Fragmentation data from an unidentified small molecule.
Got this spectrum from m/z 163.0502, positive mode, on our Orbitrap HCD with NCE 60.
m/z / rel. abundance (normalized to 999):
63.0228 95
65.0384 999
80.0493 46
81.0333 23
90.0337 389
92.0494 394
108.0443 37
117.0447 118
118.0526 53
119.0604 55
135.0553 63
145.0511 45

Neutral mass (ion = [M+H]+): 163.0502 - 1.0073 = 162.0429 Da.
The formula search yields C8H6N2O2 as the only fit within 5 ppm (error 0.0 ppm; RDBE 7).
Peak-by-peak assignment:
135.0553 C7H7N2O+, loss of carbon monoxide (CO)
119.0604 C7H7N2+, loss of carbon dioxide (CO2)
118.0526 C7H6N2+, loss of CHO2
117.0447 C7H5N2+, loss of formic acid (or H2O + CO) (CH2O2)
Fragments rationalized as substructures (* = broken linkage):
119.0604 *c1cccc2[nH]ncc12
118.0526 *c1cccc2[nH]ncc12
117.0447 *c1cccc2[nH]ncc12
Compound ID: 1H-Indazole-4-carboxylic Acid; molecular formula C8H6N2O2; SMILES O=C(O)c1cccc2[nH]ncc12
